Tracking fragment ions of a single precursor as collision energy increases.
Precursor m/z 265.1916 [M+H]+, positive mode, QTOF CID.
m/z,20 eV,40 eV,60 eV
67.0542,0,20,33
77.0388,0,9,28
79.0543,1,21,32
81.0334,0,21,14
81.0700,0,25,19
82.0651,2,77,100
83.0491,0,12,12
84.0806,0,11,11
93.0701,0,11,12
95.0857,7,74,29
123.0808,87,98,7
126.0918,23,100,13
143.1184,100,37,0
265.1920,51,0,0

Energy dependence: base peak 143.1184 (C7H15N2O+) at low CE -> 82.0651 (C5H8N+) at high CE.
fragments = 143.1184 C7H15N2O+, 126.0918 C7H12NO+, 123.0808 C8H11O+, 95.0857 C7H11+, 93.0701 C7H9+, 84.0806 C5H10N+, 83.0491 C5H7O+, 82.0651 C5H8N+
formula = C15H24N2O2
smiles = NC(=O)CC1CCN(C(=O)C=C2CCCCC2)CC1
